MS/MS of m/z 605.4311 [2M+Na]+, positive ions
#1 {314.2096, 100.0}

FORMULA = C18H29NO2
PRECURSOR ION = C36H58N2NaO4+
FRAGMENTS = 314.2096 C18H29NNaO2+
INSTRUMENT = Bruker timsTOF Pro 2
COLLISION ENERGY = 20 eV
CCS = 249.5
